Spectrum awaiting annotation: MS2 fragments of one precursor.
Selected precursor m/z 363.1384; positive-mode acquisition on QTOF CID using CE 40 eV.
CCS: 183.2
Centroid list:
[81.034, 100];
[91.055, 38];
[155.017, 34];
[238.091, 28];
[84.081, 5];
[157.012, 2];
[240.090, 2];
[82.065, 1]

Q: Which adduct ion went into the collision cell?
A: [M+H]+
Q: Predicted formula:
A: C18H22N2O4S
Q: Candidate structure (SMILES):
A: c1coc(CNC(=O)C2CCCCN2S(=O)(=O)c2ccc(C)cc2)c1
